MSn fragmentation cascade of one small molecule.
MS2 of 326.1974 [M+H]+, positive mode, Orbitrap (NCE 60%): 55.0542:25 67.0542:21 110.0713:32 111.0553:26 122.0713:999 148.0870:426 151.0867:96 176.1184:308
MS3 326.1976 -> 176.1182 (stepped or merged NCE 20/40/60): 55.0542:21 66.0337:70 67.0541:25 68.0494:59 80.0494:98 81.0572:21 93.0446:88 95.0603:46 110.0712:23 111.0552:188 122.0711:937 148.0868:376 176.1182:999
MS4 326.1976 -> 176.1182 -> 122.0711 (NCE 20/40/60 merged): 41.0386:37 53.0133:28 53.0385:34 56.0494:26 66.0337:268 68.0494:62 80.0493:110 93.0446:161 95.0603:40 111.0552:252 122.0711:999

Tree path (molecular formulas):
C18H24N5O+ -(C8H10N2O)-> C10H14N3+ -(C4H6)-> C6H8N3+
formula	C18H23N5O
smiles	Cc1ccnc(N2CCC(n3nc4c(cc3=O)CCCC4)CC2)n1
